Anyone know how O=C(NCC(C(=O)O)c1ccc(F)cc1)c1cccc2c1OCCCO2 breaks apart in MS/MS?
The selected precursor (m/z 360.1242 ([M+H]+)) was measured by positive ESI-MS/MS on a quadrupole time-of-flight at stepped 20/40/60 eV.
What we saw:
STRONG (30-100%): 177.0557
MEDIUM (5-30%): 149.0240; 360.1254; 136.0160
WEAK (0-5%): 342.1138; 107.0132; 137.0235
CCS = 178.2
